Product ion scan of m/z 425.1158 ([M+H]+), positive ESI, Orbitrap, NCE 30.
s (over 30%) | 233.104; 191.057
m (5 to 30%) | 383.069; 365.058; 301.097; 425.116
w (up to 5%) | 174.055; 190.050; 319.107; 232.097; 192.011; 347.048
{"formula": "C22H20N2O5S", "precursor_ion": "C22H21N2O5S+", "neutral_losses": "C3H6 (propene) to 383.069", "smiles": "Cc1oc2ccc(NS(=O)(=O)c3cccc4cccnc34)cc2c1C(=O)OC(C)C"}
